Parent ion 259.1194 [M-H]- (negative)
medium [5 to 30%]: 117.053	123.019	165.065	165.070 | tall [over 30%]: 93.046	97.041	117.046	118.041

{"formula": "C13H16N4O2", "precursor_ion": "C13H15N4O2-", "fragments": "117.046 C7H5N2-; 97.041 C4H5N2O-", "groups": "amide; pyridine; pyrimidine", "smiles": "CC(C)NC(=O)CNc1cc(=O)n2ccccc2n1", "name": "2-({4-oxo-4H-pyrido[1,2-a]pyrimidin-2-yl}amino)-N-(propan-2-yl)acetamide", "instrument": "Bruker timsTOF Pro 2", "collision_energy": "40 eV", "ccs": "166.1"}
